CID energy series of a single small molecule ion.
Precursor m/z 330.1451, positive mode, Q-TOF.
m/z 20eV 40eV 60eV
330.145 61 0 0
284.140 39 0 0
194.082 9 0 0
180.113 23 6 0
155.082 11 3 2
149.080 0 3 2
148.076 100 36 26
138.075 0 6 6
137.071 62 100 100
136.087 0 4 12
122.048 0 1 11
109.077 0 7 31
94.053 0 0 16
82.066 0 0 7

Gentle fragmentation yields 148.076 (C9H10NO+) as the main ion, while stronger fragmentation makes 137.071 (C7H9N2O+) the main ion.
adduct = [M+H]+
formula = C17H19N3O4
smiles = c1cccc2c1C(C(=O)O)N(C(=O)c1c[nH]c(C(C)C)n1)CCO2
